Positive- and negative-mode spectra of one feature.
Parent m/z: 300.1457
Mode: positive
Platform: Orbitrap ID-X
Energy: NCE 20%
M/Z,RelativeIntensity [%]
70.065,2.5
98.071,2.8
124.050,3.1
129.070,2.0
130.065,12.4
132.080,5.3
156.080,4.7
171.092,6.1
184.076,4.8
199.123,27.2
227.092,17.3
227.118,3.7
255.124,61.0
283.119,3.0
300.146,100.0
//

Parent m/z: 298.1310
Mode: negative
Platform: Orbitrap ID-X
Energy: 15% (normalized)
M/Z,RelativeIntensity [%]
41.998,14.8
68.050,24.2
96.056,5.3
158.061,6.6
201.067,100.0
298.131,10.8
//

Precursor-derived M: 299.1384 from 300.1457 as [M+H]+; 299.1383 from 298.1310 as [M-H]-.
- Determine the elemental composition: C15H17N5O2
- Annotate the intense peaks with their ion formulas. from the [M-H]- precursor, 201.067 C11H9N2O2-, 158.061 C10H8NO-, 96.056 C4H6N3-, 41.998 CNO-
- Write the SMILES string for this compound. C(C)n1nncc1C(=O)N1Cc2ccccc2CC1C(N)=O
